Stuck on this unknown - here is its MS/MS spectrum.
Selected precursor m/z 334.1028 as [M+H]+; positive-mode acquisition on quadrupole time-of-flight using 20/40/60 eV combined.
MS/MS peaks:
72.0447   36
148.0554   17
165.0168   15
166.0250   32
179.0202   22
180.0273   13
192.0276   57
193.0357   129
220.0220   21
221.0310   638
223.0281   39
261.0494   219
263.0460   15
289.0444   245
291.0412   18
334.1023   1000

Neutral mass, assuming [M+H]+: 334.1028 - 1.0073 = 333.0955 Da.
With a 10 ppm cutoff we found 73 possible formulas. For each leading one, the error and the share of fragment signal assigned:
C13H17F2N3O3S -1.0 ppm, 62%
C10H15F4N3O5 +2.2 ppm, 87%
C16H16FN3O2S +2.4 ppm, 93%
C14H21FNO3PS -2.6 ppm, 62%
C11H17ClFN7S +5.0 ppm, 75%
Given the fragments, C16H16FN3O2S is the most plausible formula (+2.4 ppm; RDBE 10).
Proposed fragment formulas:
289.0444 C14H10FN2O2S+, loss of dimethylamine or ethylamine (C2H7N)
261.0494 C13H10FN2OS+, loss of C3H7NO
221.0310 C11H8FNOS+, loss of C5H9N2O
193.0357 C10H8FNS+, loss of C6H9N2O2
192.0276 C10H7FNS+, loss of C6H10N2O2
Annotated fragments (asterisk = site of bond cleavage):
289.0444 *C(=O)Cc1nc(-c2cc3c(cc2F)NC(=O)CC3)cs1
261.0494 *Cc1nc(-c2cc3c(cc2F)NC(=O)CC3)cs1
The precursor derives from 2-[4-(7-fluoro-2-oxo-1,2,3,4-tetrahydroquinolin-6-yl)-1,3-thiazol-2-yl]-N,N-dimethylacetamide (C16H16FN3O2S), SMILES N1C(=O)CCc2cc(-c3csc(CC(=O)N(C)C)n3)c(F)cc21.
